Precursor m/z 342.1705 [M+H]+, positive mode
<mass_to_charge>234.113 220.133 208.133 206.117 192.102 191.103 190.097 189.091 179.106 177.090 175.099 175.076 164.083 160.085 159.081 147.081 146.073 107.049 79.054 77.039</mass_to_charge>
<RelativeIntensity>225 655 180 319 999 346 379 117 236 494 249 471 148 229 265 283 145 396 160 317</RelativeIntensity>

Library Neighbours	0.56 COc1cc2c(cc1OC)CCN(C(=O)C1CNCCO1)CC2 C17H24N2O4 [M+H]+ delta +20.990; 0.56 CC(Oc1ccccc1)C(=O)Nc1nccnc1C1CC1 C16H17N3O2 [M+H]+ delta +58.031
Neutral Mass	341.1627
Candidate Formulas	C20H23NO4 (+1.5 ppm), C10H25Cl2N9 (+6.5 ppm), C20H24ClN3 (-7.8 ppm), C13H28NO7P (+8.5 ppm); 41 CHNOPSFCl formulas within 10 ppm
Formula	C20H23NO4
Precursor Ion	C20H24NO4+
Smiles	COc1cc2c(cc1OC)CCN(C(=O)COc1ccccc1)CC2
Instrument	Bruker timsTOF Pro 2
Collision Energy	40 eV
Ccs	176.7
